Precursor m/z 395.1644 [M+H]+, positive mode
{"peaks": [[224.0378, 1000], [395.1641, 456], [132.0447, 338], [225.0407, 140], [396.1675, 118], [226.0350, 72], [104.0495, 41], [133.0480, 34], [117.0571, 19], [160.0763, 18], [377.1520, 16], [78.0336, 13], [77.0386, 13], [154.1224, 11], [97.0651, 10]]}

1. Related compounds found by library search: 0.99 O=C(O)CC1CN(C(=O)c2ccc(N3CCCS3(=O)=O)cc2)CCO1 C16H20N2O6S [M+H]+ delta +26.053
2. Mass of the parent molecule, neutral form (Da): 394.1562
3. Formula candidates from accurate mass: C19H26N2O5S (+2.2 ppm), C17H28F2N2O2S2 (+2.8 ppm), C19H29ClF2O2S (+6.7 ppm); 129 CHNOPSFCl formulas within 10 ppm
4. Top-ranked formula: C19H26N2O5S
5. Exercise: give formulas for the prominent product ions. 224.0378 C10H10NO3S+, 132.0447 C8H6NO+, 104.0495 C7H6N+
6. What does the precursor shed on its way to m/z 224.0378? C9H17NO2
7. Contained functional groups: amide; aniline nitrogen; sulfonamide; benzene ring; morpholine
8. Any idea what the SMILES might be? CC1CN(C(=O)c2ccc(N3CCCS3(=O)=O)cc2)CC2(CCOCC2)O1
9. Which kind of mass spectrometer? Bruker timsTOF Pro 2
10. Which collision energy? stepped 20/40/60 eV
11. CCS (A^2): 199.0
